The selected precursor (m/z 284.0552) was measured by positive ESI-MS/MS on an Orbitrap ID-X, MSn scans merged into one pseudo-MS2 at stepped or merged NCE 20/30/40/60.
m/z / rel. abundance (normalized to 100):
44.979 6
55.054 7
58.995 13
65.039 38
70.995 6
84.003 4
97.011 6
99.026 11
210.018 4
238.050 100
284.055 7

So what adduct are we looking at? [M+H]+. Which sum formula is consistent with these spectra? C13H11F2NO2S. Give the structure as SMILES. c1c(F)ccc(F)c1-c1nc(C(C)(C)C(=O)O)cs1. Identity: 2-[2-(2,5-difluorophenyl)-1,3-thiazol-4-yl]-2-methylpropanoic acid.
